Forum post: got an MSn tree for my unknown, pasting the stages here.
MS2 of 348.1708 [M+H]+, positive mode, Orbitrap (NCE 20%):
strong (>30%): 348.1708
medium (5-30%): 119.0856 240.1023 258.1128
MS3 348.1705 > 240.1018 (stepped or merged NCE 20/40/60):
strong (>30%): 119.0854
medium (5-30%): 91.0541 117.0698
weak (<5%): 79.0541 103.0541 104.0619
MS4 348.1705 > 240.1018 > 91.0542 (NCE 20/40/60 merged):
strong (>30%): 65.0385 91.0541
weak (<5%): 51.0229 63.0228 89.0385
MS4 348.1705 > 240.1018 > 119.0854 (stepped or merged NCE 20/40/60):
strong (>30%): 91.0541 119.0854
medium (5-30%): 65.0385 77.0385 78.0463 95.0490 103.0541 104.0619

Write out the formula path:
C21H22N3O2+ -(C6H8N2)-> C15H14NO2+ -(C8H7NO2)-> C7H7+
C21H22N3O2+ -(C6H8N2)-> C15H14NO2+ -(C6H3NO2)-> C9H11+
Neutral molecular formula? C21H21N3O2. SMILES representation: Cc1ccc(C)c(Cn2cccc(C(=O)Nc3cccc(C)n3)c2=O)c1.
